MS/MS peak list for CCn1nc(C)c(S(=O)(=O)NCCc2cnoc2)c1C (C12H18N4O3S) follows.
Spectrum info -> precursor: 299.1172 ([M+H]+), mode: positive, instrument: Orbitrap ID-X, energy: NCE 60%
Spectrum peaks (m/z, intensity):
HIGH (30-100%): 42.0337 70.0649 95.0601 109.0758 | MID (5-30%): 67.0540 96.0679 97.0757 124.0992
